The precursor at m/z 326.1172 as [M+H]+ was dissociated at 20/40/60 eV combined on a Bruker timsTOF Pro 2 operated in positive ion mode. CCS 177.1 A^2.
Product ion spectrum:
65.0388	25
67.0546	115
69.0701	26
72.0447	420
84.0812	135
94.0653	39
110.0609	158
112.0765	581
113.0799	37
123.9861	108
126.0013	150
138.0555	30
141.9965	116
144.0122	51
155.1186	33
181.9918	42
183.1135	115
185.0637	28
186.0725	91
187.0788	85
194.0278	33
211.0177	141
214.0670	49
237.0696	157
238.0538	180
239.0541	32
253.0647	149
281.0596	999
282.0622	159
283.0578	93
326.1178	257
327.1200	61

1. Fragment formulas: 281.0596 C12H13N2O4S+, 112.0765 C6H10NO+, 72.0447 C3H6NO+
2. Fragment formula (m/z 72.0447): C3H6NO+
3. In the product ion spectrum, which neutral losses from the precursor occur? C2H7N (dimethylamine or ethylamine) to 281.0596
4. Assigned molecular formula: C14H19N3O4S
5. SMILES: CN(C)C(=O)N1CCC(C(=O)Nc2cc(C(=O)O)cs2)CC1
